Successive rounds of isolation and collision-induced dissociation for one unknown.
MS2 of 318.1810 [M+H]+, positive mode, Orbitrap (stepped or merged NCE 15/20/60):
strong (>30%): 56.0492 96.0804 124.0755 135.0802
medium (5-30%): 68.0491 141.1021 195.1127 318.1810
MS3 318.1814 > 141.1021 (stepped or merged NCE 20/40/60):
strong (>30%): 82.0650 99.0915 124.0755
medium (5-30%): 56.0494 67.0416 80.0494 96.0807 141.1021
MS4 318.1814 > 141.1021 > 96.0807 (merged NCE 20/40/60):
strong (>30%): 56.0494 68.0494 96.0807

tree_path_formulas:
C17H24N3O3+ -(C10H11NO2)-> C7H13N2O+ -(CH3NO)-> C6H10N+
1. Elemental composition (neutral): C17H23N3O3
2. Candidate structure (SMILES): COc1cc(C)cc(CNC(=O)NC2CC(=O)N(C3CC3)C2)c1
